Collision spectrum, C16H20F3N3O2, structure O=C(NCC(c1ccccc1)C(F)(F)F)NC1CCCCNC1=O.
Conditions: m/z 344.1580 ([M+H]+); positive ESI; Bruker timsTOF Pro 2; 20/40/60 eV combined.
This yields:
abundant [above 30% of base peak]: 84.0803, 129.1027
less abundant [5-30%]: 105.0704, 155.0821, 173.0608
low abundance [below 5%]: 68.0498, 82.0626, 92.0277, 109.0481, 132.0800, 133.0450, 135.0301, 155.0717, 155.0877, 190.0851
